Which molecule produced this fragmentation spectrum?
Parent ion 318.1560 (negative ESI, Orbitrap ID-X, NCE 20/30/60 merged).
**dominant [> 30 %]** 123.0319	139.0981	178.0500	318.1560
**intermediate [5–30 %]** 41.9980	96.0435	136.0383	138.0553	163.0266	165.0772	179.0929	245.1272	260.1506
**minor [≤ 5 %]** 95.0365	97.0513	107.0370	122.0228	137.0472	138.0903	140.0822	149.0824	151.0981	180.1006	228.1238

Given [M-H]-, one obtains M = 318.1560 + 1.0073 = 319.1633 Da.
Filtering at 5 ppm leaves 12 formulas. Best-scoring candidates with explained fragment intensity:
C9H22N9O2P -0.4 ppm, 76%
C10H22ClN9O -1.0 ppm, 62%
C15H21N5O3 -3.6 ppm, 100%
Annotation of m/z 228.1238 as C12H14N5- requires C15H21N5O3; C9H22N9O2P cannot supply it.
Fragment-based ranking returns C15H21N5O3; error = -3.6 ppm, RDBE = 8.
Reading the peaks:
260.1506 C13H18N5O-, loss of C2H2O2
179.0929 C8H11N4O-, loss of C7H9NO2
178.0500 C9H8NO3-, loss of C6H12N4
165.0772 C7H9N4O-, loss of C8H11NO2
139.0981 C6H11N4-, loss of C9H9NO3
136.0383 C5H4N4O-, loss of C10H16NO2
96.0435 C3H4N4-, loss of C12H16NO3
In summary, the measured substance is COc1cn(CC(=O)Nc2n[nH]c(CC(C)C)n2)c(C)cc1=O, of composition C15H21N5O3.
